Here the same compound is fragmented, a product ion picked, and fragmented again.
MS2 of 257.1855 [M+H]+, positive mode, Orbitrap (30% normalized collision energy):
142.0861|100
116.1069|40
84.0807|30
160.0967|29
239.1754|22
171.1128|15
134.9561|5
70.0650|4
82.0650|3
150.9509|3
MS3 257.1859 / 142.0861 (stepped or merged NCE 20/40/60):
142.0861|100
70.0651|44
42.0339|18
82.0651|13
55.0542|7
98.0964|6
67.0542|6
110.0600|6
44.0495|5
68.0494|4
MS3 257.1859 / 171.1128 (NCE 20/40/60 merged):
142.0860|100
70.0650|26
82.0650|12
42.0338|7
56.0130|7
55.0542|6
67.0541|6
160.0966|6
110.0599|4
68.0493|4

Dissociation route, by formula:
C13H25N2O3+, minus C6H13NO gives C7H12NO2+
C13H25N2O3+, minus C5H10O gives C8H15N2O2+
What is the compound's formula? C13H24N2O3. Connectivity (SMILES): COC1CCCN(C(=O)NCCC2(O)CCC2)C1.
